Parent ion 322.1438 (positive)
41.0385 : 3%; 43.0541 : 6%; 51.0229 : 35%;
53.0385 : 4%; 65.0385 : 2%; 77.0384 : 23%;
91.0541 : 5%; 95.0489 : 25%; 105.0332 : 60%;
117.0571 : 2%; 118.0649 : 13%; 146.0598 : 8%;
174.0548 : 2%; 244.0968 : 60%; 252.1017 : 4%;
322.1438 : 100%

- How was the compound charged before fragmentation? [M+H]+
- Neutral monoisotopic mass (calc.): 321.1365
- What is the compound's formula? C20H19NO3
- Which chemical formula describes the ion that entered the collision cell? C20H20NO3+
- Fragment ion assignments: 244.0968 C14H14NO3+, 118.0649 C8H8N+, 105.0332 C7H5O+, 77.0384 C6H5+, 51.0229 C4H3+
- What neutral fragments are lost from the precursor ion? C6H6 (benzene) to 244.0968
- Identify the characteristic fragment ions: 105.0332 = benzoyl, 77.0384 = phenyl
- Enter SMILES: Cc1c(C(=O)c2ccccc2)oc2cc(NC(=O)C(C)C)ccc12
- Instrument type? Orbitrap ID-X, MSn scans merged into one pseudo-MS2
- Which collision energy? merged NCE 20/40/45/60
